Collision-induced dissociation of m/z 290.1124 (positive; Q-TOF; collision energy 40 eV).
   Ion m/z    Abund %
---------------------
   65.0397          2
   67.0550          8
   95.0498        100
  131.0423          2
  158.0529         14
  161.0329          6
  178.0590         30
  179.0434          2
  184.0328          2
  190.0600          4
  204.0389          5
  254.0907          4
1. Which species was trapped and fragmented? [M+H]+
2. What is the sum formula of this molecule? C12H14F3N3O2
3. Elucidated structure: C1(Nc2nc(C)cc(C(F)(F)F)n2)CCCC1C(=O)O
